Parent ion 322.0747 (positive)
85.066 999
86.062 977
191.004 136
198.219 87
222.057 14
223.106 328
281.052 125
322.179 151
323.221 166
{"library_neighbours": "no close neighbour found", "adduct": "[M+H]+", "neutral_mass": "321.0671", "candidate_formulas": "C15H15NO5S (+1.0 ppm), C7H20ClN5O3S2 (-6.8 ppm), C13H18ClFNO3P (-7.0 ppm); 71 CHNOPSFCl formulas within 10 ppm", "formula": "C15H15NO5S", "fragments": "86.062 C4H8NO+", "groups": "carboxylic acid, sulfonamide, benzene ring, morpholine", "smiles": "O=C(O)C1COCCN1S(=O)(=O)c1cccc2ccccc12", "name": "4-(naphthalene-1-sulfonyl)morpholine-3-carboxylic acid", "instrument": "Bruker timsTOF Pro 2", "collision_energy": "20 eV", "ccs": "174.9"}
